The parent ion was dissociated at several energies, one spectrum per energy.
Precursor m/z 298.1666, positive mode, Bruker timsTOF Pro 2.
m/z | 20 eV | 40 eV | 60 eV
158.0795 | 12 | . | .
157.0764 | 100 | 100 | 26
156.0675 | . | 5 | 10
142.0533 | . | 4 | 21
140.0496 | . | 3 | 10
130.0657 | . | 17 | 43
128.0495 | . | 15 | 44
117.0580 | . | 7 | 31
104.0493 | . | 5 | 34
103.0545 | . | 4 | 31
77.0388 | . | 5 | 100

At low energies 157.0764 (C10H9N2+) dominates the spectrum; 77.0388 (C6H5+) does so at high energies.
What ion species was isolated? [M+H]+
Assigned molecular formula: C16H19N5O
Report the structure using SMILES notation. c1(CNc2nnc(CC(C)C)o2)cnn(-c2ccccc2)c1
